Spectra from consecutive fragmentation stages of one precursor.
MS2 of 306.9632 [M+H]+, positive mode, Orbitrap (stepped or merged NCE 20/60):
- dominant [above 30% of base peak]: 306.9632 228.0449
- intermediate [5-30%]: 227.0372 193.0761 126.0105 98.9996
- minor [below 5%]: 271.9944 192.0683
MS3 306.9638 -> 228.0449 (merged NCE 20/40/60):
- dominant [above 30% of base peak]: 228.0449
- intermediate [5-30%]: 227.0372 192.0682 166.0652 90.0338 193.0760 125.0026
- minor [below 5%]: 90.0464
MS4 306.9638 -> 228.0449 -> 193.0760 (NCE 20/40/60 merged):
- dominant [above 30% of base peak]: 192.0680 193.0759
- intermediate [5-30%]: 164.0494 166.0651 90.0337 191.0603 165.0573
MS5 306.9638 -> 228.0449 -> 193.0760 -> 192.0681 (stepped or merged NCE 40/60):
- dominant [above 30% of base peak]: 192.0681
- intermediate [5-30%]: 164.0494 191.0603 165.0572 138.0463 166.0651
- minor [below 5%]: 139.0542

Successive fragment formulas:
C13H9BrClN2+ -(Br)-> C13H9ClN2+ -(Cl)-> C13H9N2+ -(H)-> C13H8N2+
Formula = C13H8BrClN2
Smiles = c12cc(Cl)ccc1nc(-c1cccc(Br)c1)[nH]2
